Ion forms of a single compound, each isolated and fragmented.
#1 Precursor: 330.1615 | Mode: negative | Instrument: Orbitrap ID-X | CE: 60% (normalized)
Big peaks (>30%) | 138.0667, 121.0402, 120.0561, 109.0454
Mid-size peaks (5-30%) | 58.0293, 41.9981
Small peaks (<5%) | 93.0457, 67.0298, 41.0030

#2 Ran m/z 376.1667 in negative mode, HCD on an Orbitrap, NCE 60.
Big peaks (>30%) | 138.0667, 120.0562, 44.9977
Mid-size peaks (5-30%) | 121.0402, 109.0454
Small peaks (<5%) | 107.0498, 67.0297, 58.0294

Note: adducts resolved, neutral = 331.1688 from 330.1615 as [M-H]-, 331.1685 from 376.1667 as [M+HCOO]-.
Formula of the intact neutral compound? C18H22FN3O2. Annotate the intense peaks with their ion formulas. from the [M+HCOO]- precursor, 138.0667 C6H8N3O-, 121.0402 C6H5N2O-, 120.0562 C6H6N3-, 109.0454 C7H6F-. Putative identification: 1-{4-[(2-fluorophenyl)methyl]-4-hydroxypiperidin-1-yl}-3-(1H-imidazol-4-yl)propan-1-one. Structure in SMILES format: O=C(CCc1cnc[nH]1)N1CCC(O)(Cc2ccccc2F)CC1.
